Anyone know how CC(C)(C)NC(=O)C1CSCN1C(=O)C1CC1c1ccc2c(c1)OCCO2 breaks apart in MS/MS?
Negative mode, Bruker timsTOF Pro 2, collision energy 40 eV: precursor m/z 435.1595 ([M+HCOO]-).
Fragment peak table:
high: 158.0649 [C7H12NOS-]
mid: 141.1021 [C7H13N2O-]; 343.1674 [C19H23N2O4-]
Ion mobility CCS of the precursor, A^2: 203.9
